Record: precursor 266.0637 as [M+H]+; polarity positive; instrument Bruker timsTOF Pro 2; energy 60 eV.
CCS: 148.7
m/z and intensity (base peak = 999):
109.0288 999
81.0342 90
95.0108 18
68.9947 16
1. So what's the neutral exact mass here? 265.0562
2. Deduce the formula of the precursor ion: C10H11F3NO4+
3. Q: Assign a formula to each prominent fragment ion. 109.0288 C6H5O2+
4. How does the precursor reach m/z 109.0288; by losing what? C4H6F3NO2
5. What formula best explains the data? C10H10F3NO4
6. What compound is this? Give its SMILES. Cc1ccoc1C(=O)NC(CC(=O)O)C(F)(F)F
7. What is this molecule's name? 4,4,4-trifluoro-3-[(3-methylfuran-2-yl)formamido]butanoic acid
